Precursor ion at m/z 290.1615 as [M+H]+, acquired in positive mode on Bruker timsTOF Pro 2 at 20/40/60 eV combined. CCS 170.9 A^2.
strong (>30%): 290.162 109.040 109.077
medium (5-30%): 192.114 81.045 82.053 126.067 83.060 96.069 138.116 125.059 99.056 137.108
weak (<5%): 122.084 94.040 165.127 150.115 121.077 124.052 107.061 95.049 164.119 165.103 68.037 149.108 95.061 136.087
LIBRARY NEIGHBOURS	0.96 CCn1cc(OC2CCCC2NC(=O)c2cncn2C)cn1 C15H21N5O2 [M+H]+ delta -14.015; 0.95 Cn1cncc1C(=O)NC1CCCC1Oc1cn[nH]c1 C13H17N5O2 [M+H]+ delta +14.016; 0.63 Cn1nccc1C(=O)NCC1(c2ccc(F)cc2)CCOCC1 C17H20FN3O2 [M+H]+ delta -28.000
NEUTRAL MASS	289.1539
FORMULA	C14H19N5O2
FRAGMENTS	192.114 C10H14N3O+, 109.077 C6H9N2+, 109.040 C5H5N2O+, 82.053 C4H6N2+, 81.045 C4H5N2+
NAME	1-methyl-N-[(1S,2R)-2-[(1-methyl-1H-pyrazol-4-yl)oxy]cyclopentyl]-1H-imidazole-5-carboxamide
SMILES	Cn1cc(OC2CCCC2NC(=O)c2cncn2C)cn1
